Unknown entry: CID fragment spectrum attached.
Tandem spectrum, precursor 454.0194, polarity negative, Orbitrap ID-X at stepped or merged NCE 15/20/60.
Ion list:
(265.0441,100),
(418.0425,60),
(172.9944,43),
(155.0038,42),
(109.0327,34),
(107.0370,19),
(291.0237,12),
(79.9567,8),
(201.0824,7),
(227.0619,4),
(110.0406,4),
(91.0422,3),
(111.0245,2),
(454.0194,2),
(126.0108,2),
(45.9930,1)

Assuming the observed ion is [M+Cl]-, M is 454.0194 - 34.9694 = 419.0500 Da.
Mass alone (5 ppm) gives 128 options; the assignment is C19H15ClFN3O3S, error -1.6 ppm, RDBE 13.
How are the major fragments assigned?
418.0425 C19H14ClFN3O3S-, loss of hydrogen chloride (ClH)
110.0406 C6H5FN-, loss of C13H10Cl2N2O3S
79.9567 O3S-, loss of C19H15Cl2FN3
Answer: C19H15ClFN3O3S, c1cc(Cl)ccc1NC(=O)Nc1ccc(S(=O)(=O)Nc2ccc(F)cc2)cc1
